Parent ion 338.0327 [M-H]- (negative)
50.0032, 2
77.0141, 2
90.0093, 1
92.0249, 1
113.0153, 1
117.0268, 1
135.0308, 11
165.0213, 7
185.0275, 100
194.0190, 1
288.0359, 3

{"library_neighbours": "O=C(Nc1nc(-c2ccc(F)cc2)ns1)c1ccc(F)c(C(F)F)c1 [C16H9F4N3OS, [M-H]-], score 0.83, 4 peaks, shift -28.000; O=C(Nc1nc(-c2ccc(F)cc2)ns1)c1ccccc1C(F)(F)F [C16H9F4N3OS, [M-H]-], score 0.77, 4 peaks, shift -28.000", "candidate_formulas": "C13H8F3N5OS (-0.6 ppm), C9H20Cl2NO6P (-1.6 ppm), C9H20Cl2FN3OS2 (-2.7 ppm), C9H11ClF5N3O3 (-2.8 ppm), C14H13NO7S (-3.8 ppm); 53 CHNOPSFCl formulas within 5 ppm", "formula": "C13H8F3N5OS", "smiles": "O=C(Nc1nc(-c2ccc(F)cc2)ns1)c1ccn(C(F)F)n1", "instrument": "Orbitrap ID-X", "collision_energy": "45% (normalized)"}
